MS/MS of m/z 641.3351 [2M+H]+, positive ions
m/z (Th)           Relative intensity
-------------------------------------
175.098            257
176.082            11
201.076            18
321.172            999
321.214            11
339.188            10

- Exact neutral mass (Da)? 320.1637
- So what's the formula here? C19H20N4O
- Resolved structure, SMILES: CCc1ccc(CC(=O)Nc2cccc(-c3n[nH]c(C)n3)c2)cc1
- Which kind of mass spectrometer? Bruker timsTOF Pro 2
- CE: 60 eV
- Collision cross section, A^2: 252.8
